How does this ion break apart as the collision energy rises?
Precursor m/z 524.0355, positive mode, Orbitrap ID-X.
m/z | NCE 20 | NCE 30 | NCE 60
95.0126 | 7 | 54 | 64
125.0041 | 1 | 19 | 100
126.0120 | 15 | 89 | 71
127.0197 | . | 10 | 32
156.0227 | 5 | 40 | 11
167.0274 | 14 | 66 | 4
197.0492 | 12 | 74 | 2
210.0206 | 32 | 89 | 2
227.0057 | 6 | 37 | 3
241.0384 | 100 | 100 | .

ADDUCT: [M+H]+
FORMULA: C19H17N5O7S3
SMILES: CON=C(C(=O)NC1C(=O)N2C(C(=O)O)=C(CSC(=O)c3ccco3)CSC12)c1csc(N)n1
NAME: Ceftiofur
